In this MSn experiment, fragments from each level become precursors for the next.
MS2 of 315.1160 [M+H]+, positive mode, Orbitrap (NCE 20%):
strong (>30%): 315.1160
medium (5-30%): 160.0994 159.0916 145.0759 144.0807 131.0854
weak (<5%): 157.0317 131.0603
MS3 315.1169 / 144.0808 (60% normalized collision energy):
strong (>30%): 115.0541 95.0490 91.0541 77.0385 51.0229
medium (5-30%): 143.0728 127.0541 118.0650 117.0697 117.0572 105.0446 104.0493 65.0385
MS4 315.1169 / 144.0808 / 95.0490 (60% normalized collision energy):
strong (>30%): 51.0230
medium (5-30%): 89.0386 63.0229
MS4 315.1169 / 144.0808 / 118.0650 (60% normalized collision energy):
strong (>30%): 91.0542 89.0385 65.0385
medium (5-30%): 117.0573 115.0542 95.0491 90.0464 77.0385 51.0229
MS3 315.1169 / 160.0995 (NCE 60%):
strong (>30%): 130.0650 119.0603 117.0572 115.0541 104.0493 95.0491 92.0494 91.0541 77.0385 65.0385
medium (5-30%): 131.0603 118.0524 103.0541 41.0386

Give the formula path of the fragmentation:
C17H19N2O2S+, minus C7H9NO2S gives C10H10N+, minus C2H2 gives C8H8N+
C17H19N2O2S+, minus C7H7O2S gives C10H12N2+
Q: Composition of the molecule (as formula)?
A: C17H18N2O2S
Q: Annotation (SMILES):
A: Cc1ccc(S(=O)(=O)NN=C(c2ccccc2)C2CC2)cc1
